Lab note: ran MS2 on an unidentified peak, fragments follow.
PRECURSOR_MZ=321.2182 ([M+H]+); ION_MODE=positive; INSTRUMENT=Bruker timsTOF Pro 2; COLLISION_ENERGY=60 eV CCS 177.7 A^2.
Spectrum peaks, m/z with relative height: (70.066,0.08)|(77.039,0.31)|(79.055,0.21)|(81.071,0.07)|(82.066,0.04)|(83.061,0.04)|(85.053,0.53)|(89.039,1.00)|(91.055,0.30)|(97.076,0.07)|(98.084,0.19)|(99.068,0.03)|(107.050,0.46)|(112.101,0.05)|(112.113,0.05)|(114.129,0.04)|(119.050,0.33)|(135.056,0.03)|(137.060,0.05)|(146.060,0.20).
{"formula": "C18H28N2O3", "smiles": "CC(C)CC1CN(C)CCN1C(=O)COc1ccc(CO)cc1", "name": "2-[4-(hydroxymethyl)phenoxy]-1-[4-methyl-2-(2-methylpropyl)piperazin-1-yl]ethan-1-one"}
